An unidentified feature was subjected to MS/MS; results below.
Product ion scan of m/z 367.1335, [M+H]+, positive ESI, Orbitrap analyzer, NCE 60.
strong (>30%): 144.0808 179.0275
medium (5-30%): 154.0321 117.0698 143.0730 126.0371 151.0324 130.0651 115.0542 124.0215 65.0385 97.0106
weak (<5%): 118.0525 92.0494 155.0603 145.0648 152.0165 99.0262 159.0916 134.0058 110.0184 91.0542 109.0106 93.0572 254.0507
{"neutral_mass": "366.1263", "formula": "C18H18N6OS", "rdbe": "13", "groups": "amide, benzene ring, indole, thiophene", "smiles": "Cc1sc(-n2cnnn2)c(C(=O)NCCc2c[nH]c3ccccc23)c1C"}
